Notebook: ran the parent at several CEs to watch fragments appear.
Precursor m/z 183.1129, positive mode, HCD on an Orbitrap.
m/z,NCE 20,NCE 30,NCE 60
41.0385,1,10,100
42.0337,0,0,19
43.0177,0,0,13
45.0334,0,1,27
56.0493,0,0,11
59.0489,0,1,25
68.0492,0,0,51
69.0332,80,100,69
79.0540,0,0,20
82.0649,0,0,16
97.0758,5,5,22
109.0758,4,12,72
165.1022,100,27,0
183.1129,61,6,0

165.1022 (C9H13N2O+) rules the low-energy spectrum, and 41.0385 (C3H5+) rules the high-energy one.
adduct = [M+H]+
formula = C9H14N2O2
smiles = Cc1cc(C)n(CC(C)C(=O)O)n1
